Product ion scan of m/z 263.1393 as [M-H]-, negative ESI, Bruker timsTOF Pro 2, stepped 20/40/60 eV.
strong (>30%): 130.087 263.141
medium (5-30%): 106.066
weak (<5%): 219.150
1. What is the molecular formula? C14H20N2O3
2. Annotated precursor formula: C14H19N2O3-
3. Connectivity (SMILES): CCC(C)C(NC(=O)C(C)c1cccnc1)C(=O)O
